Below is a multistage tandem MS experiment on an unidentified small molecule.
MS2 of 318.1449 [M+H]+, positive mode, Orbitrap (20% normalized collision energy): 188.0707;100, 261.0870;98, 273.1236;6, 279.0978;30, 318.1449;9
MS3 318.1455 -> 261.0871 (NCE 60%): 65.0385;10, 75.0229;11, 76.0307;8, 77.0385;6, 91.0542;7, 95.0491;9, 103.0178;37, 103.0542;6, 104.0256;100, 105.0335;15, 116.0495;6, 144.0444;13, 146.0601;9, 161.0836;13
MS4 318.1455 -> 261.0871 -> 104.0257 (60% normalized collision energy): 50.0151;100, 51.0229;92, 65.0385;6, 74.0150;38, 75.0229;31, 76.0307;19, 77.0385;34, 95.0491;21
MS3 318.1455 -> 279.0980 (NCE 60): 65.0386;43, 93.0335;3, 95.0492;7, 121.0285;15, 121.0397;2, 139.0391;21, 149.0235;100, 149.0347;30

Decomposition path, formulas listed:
C16H20N3O4+ -(C3H7N)-> C13H13N2O4+ -(C6H9N2O3)-> C7H4O+
FORMULA: C16H19N3O4
SMILES: NC(=O)C1CN(C(=O)c2ccc(C(=O)NC3CC3)cc2)CCO1
